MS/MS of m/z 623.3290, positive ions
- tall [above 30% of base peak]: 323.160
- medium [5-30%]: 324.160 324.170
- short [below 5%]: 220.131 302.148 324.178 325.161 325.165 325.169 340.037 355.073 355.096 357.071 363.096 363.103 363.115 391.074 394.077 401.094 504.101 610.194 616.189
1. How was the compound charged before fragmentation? [2M+Na]+
2. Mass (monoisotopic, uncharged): 300.1699
3. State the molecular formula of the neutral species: C15H20N6O
4. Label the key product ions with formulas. 323.160 C15H20N6NaO+
5. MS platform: Bruker timsTOF Pro 2
6. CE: stepped 20/40/60 eV
7. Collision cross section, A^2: 231.6
